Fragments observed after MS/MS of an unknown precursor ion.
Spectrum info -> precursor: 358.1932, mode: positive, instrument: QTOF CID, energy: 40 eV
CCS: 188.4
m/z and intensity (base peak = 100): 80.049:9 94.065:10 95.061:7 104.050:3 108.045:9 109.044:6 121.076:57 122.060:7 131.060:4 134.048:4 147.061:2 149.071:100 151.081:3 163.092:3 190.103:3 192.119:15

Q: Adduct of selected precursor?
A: [M+H]+
Q: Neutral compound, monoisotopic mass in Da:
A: 357.1853
Q: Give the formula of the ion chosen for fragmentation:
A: C20H25FN3O2+
Q: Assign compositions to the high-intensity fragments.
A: 192.119 C12H15FN+; 149.071 C8H9N2O+; 122.060 C7H8NO+; 121.076 C7H9N2+; 109.044 C7H6F+; 108.045 C6H6NO+; 94.065 C6H8N+; 80.049 C5H6N+
Q: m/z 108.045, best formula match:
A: C6H6NO+
Q: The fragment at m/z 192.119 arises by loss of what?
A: C8H10N2O2
Q: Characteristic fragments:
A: 109.044 = fluorobenzyl
Q: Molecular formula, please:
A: C20H24FN3O2
Q: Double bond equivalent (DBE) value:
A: 10
Q: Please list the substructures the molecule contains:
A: amide; alcohol; benzene ring; piperidine; pyrazole; aryl fluoride
Q: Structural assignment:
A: C1CC(O)(Cc2ccccc2F)CCN1C(=O)C1CC1c1cnn(C)c1
